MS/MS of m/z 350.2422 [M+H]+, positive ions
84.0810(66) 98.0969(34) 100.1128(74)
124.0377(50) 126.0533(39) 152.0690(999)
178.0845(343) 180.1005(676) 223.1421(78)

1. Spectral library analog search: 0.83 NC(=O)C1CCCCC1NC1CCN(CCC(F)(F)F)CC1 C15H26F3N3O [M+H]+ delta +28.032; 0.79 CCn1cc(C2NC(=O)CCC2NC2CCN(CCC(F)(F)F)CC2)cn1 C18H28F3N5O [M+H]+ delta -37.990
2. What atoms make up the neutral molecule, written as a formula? C17H30F3N3O
3. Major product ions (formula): 223.1421 C10H18F3N2+; 180.1005 C8H13F3N+; 178.0845 C8H11F3N+; 152.0690 C6H9F3N+; 126.0533 C4H7F3N+; 124.0377 C4H5F3N+; 100.1128 C6H14N+; 84.0810 C5H10N+
4. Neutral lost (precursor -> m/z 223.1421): C7H13NO
5. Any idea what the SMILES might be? CC(NC1CCN(CCC(F)(F)F)CC1)C(=O)N1CCCCC1C
6. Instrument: Bruker timsTOF Pro 2
7. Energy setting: 40 eV
8. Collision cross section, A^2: 179.7
